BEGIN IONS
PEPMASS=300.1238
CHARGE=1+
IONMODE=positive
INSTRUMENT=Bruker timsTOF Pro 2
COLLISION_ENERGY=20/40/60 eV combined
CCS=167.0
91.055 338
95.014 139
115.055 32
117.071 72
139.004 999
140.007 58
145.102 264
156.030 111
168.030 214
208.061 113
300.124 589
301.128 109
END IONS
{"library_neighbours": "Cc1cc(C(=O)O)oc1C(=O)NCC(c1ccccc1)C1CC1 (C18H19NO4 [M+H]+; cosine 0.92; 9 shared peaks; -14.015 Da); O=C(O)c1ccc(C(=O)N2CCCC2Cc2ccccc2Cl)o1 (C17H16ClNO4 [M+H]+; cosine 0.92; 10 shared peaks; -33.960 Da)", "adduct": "[M+H]+", "formula": "C17H17NO4", "fragments": "208.061 C10H10NO4+; 168.030 C7H6NO4+; 156.030 C6H6NO4+; 145.102 C11H13+; 139.004 C6H3O4+; 117.071 C9H9+; 95.014 C5H3O2+; 91.055 C7H7+", "neutral_losses": "C7H8 (toluene) to 208.061", "groups": "carboxylic acid; amide; benzene ring; pyrrolidine; furan", "smiles": "O=C(O)c1ccc(C(=O)N2CCCC2Cc2ccccc2)o1"}
